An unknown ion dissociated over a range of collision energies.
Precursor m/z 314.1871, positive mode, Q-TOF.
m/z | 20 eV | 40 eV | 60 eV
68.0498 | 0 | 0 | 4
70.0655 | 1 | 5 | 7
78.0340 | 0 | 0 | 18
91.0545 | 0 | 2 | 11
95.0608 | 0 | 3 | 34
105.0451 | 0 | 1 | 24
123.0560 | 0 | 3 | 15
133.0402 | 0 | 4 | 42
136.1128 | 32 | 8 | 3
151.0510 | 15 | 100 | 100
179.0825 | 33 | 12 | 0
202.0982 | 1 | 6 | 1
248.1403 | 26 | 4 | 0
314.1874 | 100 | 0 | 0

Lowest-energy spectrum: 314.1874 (C18H24N3O2+) on top. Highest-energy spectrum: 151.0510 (C7H7N2O2+) on top.
Question: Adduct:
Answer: [M+H]+
Question: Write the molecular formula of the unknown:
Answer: C18H23N3O2
Question: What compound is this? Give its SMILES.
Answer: CCOc1ncc(C)cc1NC(=O)N1CC2C3C=CC(C3)C2C1
